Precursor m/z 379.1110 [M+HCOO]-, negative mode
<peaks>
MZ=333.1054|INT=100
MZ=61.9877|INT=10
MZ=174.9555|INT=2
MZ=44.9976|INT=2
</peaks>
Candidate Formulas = C17H16F2N2O3 (-0.3 ppm), C15H18F4N2S (+0.3 ppm), C11H24ClFN2O4S (-0.4 ppm), C12H19F5N2OS (-3.1 ppm), C20H15FN2O2 (+3.1 ppm); 38 CHNOPSFCl formulas within 5 ppm
Formula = C17H16F2N2O3
Precursor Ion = C18H17F2N2O5-
Fragments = 333.1054 C17H15F2N2O3-
Rdbe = 10
Smiles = COc1cc(=O)n2c(c1C(=O)Nc1cc(F)cc(F)c1)CCCC2
Instrument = Orbitrap ID-X
Collision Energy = NCE 20
